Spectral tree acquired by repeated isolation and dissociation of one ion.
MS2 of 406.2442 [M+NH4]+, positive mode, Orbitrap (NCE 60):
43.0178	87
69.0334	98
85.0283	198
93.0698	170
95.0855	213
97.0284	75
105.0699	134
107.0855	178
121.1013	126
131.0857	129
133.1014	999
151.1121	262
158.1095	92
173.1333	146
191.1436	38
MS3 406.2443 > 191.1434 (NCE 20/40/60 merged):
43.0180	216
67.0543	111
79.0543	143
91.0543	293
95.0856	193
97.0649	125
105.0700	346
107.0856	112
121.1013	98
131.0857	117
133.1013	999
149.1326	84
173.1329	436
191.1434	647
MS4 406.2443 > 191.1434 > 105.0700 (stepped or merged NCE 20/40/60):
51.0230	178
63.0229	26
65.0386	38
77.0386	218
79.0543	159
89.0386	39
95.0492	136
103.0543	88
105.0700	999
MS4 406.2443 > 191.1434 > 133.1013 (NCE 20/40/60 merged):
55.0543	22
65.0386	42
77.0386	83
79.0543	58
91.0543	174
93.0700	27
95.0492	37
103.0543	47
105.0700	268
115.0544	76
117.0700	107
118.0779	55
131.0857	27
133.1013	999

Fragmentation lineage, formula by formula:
C19H36NO8+ -(C6H17NO7)-> C13H19O+ -(C5H10O)-> C8H9+
C19H36NO8+ -(C6H17NO7)-> C13H19O+ -(C3H6O)-> C10H13+
1. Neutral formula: C19H32O8
2. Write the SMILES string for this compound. C1(O)C(CO)OC(OC2C(C)=C(CCC(C)=O)C(C)(C)CC2O)C(O)C1O
